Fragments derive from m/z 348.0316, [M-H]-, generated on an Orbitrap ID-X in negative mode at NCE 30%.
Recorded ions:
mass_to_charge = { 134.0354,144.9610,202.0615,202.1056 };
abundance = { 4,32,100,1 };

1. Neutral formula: C16H13Cl2N3O2
2. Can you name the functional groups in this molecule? amide, benzene ring, pyridine, aryl chloride
3. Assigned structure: c1(NC(=O)C2CC2)cc(NC(=O)c2c(Cl)cccc2Cl)ccn1
